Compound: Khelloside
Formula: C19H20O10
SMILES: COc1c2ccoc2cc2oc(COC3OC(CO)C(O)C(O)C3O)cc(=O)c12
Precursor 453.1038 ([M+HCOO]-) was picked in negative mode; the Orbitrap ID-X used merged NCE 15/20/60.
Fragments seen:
strong (>30%): 44.998 [CHO2-] 407.096 [C19H19O10-]
medium (5-30%): 71.014 [C3H3O2-] 101.024 [C4H5O3-] 161.045 [C6H9O5-] 229.013 [C12H5O5-] 245.044 [C13H9O5-] 453.101
